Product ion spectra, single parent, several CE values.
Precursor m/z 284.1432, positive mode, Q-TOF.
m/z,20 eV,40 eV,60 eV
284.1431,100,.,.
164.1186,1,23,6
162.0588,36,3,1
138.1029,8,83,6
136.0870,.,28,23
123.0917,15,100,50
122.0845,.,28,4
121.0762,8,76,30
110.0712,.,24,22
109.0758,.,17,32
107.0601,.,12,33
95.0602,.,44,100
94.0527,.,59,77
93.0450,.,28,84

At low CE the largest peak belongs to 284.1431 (C13H22N3O2S+); by high CE, 95.0602 (C5H7N2+) is largest.
adduct: [M+H]+
fragments: 164.1186 C9H14N3+; 162.0588 C6H12NO2S+; 138.1029 C7H12N3+; 136.0870 C7H10N3+; 123.0917 C7H11N2+; 122.0845 C7H10N2+; 121.0762 C7H9N2+; 109.0758 C6H9N2+
formula: C13H21N3O2S
smiles: CCn1cc(C2CS(=O)CCN2C(=O)C(C)C)cn1
